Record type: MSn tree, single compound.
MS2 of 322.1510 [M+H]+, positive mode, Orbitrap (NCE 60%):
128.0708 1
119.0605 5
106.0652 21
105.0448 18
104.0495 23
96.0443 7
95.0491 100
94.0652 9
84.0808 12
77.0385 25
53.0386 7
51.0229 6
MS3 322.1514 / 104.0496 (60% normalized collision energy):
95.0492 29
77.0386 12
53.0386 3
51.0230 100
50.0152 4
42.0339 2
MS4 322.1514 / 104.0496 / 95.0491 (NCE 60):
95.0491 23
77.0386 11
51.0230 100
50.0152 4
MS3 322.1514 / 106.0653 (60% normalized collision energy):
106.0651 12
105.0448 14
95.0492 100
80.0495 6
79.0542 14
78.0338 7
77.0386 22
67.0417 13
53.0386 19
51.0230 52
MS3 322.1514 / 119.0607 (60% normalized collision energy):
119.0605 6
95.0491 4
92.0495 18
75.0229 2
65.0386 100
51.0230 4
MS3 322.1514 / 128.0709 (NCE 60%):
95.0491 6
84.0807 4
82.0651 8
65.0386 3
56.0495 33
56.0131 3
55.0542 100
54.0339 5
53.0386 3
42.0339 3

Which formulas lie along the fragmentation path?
C14H20N5O4+, minus C7H14N4O4 gives C7H6N+
C14H20N5O4+, minus C7H12N4O4 gives C7H8N+
C14H20N5O4+, minus C7H13N3O4 gives C7H7N2+
C14H20N5O4+, minus C8H10N4O2 gives C6H10NO2+
1. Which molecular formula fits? C14H19N5O4
2. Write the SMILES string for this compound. [N-]=[N+]=Nc1ccccc1COC(=O)NCCCCC(N)C(=O)O
